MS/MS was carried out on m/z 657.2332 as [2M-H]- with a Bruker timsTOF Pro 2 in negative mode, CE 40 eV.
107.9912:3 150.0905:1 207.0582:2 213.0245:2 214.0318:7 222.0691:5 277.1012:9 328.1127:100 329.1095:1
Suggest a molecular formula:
C17H19N3O2S
What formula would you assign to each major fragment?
328.1127 C17H18N3O2S-, 222.0691 C10H12N3OS-
DBE:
10
Structure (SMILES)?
CN(C)CCN(Cc1cccc(O)c1)C(=O)c1cc(C#N)cs1
Exam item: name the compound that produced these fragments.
4-cyano-N-[2-(dimethylamino)ethyl]-N-[(3-hydroxyphenyl)methyl]thiophene-2-carboxamide
